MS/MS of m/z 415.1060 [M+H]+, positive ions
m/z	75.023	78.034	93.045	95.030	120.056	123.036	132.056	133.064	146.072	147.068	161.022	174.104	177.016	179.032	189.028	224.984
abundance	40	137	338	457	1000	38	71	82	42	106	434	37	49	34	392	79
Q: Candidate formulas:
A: C17H17F3N4O3S (+3.3 ppm), C12H23F4N2O5PS (-3.4 ppm), C9H16F6N8O2S (-8.2 ppm); 248 CHNOPSFCl formulas within 10 ppm
Q: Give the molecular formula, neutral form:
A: C17H17F3N4O3S
Q: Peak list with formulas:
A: 224.984 C7H4F3O3S+, 161.022 C7H4F3O+, 132.056 C7H6N3+, 75.023 C6H3+
Q: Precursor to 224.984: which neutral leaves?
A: C10H14N4
Q: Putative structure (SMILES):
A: C(C)CC(NS(=O)(=O)c1ccc(OC(F)(F)F)cc1)c1nnc2ccccn12
Q: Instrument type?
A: Bruker timsTOF Pro 2
Q: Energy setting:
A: 60 eV
Q: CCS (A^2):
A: 192.2
